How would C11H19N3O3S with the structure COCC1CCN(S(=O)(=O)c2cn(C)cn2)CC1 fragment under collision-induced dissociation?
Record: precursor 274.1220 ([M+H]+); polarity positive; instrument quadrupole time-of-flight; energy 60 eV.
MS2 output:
79.056		3 <C6H7+>
80.051		6 <C5H6N+>
81.046		100 <C4H5N2+>
82.053		47 <C4H6N2+>
83.061		24 <C4H7N2+>
94.066		3 <C6H8N+>
96.082		11 <C6H10N+>
114.092		6 <C6H12NO+>
CCS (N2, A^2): 163.0
